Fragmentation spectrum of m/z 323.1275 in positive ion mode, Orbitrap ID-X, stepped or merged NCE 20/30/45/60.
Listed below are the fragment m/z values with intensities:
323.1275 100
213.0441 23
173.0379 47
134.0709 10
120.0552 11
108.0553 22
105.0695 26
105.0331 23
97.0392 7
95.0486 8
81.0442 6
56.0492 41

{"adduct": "[M+H]+", "precursor_ion": "C13H19N6O2S+", "formula": "C13H18N6O2S", "groups": "sulfonamide; pyrazole", "smiles": "Cc1nn(C)c(C)c1S(=O)(=O)NC1CN(c2cnccn2)C1"}
